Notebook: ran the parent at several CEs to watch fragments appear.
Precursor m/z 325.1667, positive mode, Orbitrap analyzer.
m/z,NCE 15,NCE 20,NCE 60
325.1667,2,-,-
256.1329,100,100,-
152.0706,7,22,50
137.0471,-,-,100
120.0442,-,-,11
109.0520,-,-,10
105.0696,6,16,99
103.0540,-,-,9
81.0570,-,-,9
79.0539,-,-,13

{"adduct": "[M+H]+", "formula": "C18H20N4O2", "smiles": "n1cn(NCc2ccc(OCCc3ccccc3)c(OC)c2)cn1"}
